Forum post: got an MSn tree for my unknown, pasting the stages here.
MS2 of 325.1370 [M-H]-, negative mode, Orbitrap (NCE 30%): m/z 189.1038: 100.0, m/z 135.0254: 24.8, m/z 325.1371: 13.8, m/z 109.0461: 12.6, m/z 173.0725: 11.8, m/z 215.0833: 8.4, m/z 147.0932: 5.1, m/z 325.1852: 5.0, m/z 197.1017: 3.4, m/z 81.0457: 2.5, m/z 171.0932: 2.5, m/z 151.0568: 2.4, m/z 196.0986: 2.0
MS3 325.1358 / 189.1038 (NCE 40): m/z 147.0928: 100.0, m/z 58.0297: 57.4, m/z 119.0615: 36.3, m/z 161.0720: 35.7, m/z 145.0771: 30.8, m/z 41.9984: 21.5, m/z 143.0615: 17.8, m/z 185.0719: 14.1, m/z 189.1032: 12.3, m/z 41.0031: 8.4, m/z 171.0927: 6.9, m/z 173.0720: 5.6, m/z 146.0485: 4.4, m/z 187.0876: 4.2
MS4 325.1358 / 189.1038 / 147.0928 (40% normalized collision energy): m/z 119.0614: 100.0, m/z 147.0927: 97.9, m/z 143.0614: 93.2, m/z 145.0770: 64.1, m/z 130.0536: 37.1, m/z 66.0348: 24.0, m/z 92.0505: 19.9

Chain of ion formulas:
C19H18FN2O2-, minus C8H5FO gives C11H13N2O-, minus C2H2O gives C9H11N2-
Formula: C19H19FN2O2
Smiles: CC(=O)Nc1cccc2c1CCCN2C(=O)Cc1cccc(F)c1
